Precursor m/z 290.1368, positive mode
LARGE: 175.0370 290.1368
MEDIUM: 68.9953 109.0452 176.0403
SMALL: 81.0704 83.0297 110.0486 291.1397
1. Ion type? [M+H]+
2. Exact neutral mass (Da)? 289.1290
3. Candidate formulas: C14H18F3NO2 (+1.9 ppm), C16H19NO4 (-6.5 ppm), C20H16FN (+9.8 ppm); 24 CHNOPSFCl formulas within 10 ppm
4. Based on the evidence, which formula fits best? C14H18F3NO2
5. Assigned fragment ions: 175.0370 C8H6F3O+; 68.9953 CF3+
6. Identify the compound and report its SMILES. OCC1CCC(NCc2ccc(OC(F)(F)F)cc2)C1
7. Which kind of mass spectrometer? Bruker timsTOF Pro 2
8. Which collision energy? 20/40/60 eV combined
9. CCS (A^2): 166.7
